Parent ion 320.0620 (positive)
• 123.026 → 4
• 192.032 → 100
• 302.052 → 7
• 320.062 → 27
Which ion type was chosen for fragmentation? [M+H]+. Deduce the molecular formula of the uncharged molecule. C15H14ClN3OS. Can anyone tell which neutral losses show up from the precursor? H2O (water) to 302.052. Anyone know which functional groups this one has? alcohol; benzene ring; thiophene; pyrimidine; aryl chloride. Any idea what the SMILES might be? OC(CCNc1ncnc2ccc(Cl)cc12)c1ccsc1. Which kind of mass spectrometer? Orbitrap ID-X. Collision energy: NCE 20.
